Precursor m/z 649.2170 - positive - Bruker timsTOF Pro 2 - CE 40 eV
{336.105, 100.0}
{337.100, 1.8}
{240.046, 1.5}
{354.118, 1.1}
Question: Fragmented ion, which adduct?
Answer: [2M+Na]+
Question: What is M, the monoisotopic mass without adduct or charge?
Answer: 313.1150
Question: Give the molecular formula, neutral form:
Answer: C13H14F3N5O
Question: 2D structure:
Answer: Cc1cc(NC2C=CC(CO)C2)n2nc(C(F)(F)F)nc2n1
